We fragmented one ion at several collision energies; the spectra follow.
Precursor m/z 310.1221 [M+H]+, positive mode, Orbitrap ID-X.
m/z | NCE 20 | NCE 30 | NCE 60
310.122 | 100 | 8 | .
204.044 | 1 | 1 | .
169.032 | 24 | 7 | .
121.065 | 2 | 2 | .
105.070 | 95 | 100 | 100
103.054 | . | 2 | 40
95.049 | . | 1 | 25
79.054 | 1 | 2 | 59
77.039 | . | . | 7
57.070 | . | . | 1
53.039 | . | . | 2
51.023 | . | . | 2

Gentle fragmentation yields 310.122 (C14H20N3O3S+) as the main ion, while stronger fragmentation makes 105.070 (C8H9+) the main ion.
1. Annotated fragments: 169.032 C8H9O2S+, 105.070 C8H9+, 103.054 C8H7+, 79.054 C6H7+
2. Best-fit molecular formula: C14H19N3O3S
3. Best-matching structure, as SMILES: CCc1ccccc1S(=O)(=O)Nc1nnc(C(C)(C)C)o1
